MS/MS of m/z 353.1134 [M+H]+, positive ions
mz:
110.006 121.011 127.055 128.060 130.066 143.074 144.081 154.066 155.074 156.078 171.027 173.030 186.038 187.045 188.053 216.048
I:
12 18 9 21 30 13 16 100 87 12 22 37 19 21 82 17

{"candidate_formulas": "C17H18F2N2O2S (+1.2 ppm), C14H20Cl2F2N4 (+8.0 ppm), C16H26Cl2O2S (+8.7 ppm), C8H22Cl2N6O5 (+9.2 ppm); 109 CHNOPSFCl formulas within 10 ppm", "formula": "C17H18F2N2O2S", "fragments": "216.048 C12H10NOS+, 188.053 C11H10NS+, 187.045 C11H9NS+, 130.066 C6H9FNO+", "rdbe": "9", "smiles": "O=C(c1c(-n2cccc2)sc2c1CCC2)N1CCOCC(F)(F)C1", "instrument": "Bruker timsTOF Pro 2", "collision_energy": "60 eV", "ccs": "171.7"}
